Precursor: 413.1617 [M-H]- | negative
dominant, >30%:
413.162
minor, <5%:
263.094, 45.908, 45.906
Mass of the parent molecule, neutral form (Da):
414.1692
What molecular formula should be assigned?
C24H22N4O3
Tentative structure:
CC(Oc1ccccc1)C(=O)N1CCc2c(nc3cc(-c4ccccc4)[nH]n3c2=O)C1
MS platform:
Orbitrap ID-X
Energy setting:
NCE 20%
